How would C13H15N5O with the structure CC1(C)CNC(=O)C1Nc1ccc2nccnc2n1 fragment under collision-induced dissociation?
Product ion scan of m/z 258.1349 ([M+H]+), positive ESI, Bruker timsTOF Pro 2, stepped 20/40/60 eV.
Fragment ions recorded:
- high [>30%]: 201.1142 [C11H13N4+], 258.1358 [C13H16N5O+]
- mid [5-30%]: 103.0296, 130.0406 [C7H4N3+], 147.0672 [C7H7N4+], 159.0681 [C8H7N4+], 171.0671 [C9H7N4+], 213.1143 [C12H13N4+], 229.1092 [C12H13N4O+], 241.1092 [C13H13N4O+]
- low [<5%]: 79.0300, 146.0720, 160.0877, 211.0985 [C12H11N4+]
Collision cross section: 157.8
